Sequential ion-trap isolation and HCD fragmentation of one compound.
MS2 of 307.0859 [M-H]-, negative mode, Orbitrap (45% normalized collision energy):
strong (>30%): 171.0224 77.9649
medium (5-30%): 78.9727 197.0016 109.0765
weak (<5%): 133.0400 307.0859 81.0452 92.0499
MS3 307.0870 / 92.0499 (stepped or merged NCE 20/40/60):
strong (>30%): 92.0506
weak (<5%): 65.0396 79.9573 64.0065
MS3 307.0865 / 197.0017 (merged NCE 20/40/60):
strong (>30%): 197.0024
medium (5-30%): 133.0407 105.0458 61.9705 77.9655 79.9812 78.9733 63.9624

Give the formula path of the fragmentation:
C13H15N4O3S-, minus C7H9N3O3S gives C6H6N-
C13H15N4O3S-, minus C6H10N2 gives C7H5N2O3S-
Formula: C13H16N4O3S
Smiles: CCn1ncc(C(=O)Nc2ccc(S(N)(=O)=O)cc2)c1C
